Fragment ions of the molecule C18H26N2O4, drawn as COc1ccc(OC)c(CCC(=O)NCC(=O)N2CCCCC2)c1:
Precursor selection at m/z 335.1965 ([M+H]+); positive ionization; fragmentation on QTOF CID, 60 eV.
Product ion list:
peak_mz	65.039	69.070	77.039	79.055	84.081	86.097	91.055	93.070	98.096	103.055	105.070	106.041	121.065	123.081	135.044	143.119	150.068	151.076	165.091
int	25	25	201	32	22	798	445	22	27	42	52	61	999	137	125	25	167	369	43
ion	C5H5+	C5H9+	C6H5+	C6H7+	C5H10N+	C5H12N+	C7H7+	C7H9+	C6H12N+	C8H7+	C8H9+	C7H6O+	C8H9O+	C8H11O+	C8H7O2+	C7H15N2O+	C9H10O2+	C9H11O2+	C10H13O2+
CCS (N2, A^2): 179.3
